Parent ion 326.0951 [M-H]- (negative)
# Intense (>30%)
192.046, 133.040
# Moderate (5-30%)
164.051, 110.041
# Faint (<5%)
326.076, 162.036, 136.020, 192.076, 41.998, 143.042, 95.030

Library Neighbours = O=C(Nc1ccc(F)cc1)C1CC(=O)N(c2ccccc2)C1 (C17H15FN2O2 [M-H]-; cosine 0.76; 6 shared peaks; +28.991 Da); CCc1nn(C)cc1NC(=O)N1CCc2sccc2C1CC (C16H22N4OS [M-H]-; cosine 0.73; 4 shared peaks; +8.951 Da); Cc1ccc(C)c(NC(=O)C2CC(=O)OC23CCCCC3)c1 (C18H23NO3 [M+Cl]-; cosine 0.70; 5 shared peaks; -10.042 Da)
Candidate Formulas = C10H20ClFN5O2P (-1.0 ppm), C17H14FN3O3 (+1.4 ppm), C12H15ClFN7O (+4.0 ppm); 30 CHNOPSFCl formulas within 5 ppm
Formula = C17H14FN3O3
Fragments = 164.051 C9H7FNO-; 133.040 C7H5N2O-; 110.041 C6H5FN-
Groups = amide; benzene ring; aryl fluoride
Smiles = O=C(CCC(=O)Nc1noc2ccccc12)Nc1ccc(F)cc1
Instrument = Orbitrap ID-X
Collision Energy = stepped or merged NCE 15/20/60
